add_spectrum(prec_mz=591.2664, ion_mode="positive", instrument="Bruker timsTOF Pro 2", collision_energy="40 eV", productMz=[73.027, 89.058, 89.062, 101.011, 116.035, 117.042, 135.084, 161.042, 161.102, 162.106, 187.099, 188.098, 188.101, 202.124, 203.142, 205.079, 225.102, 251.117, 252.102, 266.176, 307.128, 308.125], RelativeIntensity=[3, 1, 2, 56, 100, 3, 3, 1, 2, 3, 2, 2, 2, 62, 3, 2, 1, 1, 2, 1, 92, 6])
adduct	[2M+Na]+
formula	C14H16N6O
fragments	307.128 C14H16N6NaO+
smiles	COc1ccc(C)cc1CN(C)c1ccc2nnnn2n1
